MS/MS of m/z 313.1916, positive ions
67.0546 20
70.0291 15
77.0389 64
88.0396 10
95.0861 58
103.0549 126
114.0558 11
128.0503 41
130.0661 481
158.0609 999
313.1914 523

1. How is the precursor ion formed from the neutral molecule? [M+H]+
2. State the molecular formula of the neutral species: C19H24N2O2
3. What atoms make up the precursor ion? C19H25N2O2+
4. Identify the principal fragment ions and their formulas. 158.0609 C10H8NO+, 130.0661 C9H8N+, 128.0503 C9H6N+, 95.0861 C7H11+, 77.0389 C6H5+
5. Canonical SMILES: Cn1ccc2ccc(C(=O)N3CCOCC3CC3CCC3)cc21
6. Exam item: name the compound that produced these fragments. 6-[3-(cyclobutylmethyl)morpholine-4-carbonyl]-1-methyl-1H-indole
7. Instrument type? Bruker timsTOF Pro 2
8. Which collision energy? 20/40/60 eV combined
9. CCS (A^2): 178.2
